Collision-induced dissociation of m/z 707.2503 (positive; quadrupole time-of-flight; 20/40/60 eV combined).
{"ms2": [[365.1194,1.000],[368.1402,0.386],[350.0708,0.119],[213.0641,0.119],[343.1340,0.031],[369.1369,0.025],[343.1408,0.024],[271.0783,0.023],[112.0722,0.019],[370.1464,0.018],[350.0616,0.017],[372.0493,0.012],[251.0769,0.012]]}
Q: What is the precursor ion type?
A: [2M+Na]+
Q: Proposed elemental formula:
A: C15H17F3N4O2
Q: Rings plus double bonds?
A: 8
Q: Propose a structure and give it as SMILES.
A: CC(C)(CO)NC(=O)Nc1cnn(-c2ccccc2)c1C(F)(F)F
Q: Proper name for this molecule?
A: 3-(1-hydroxy-2-methylpropan-2-yl)-1-[1-phenyl-5-(trifluoromethyl)-1H-pyrazol-4-yl]urea
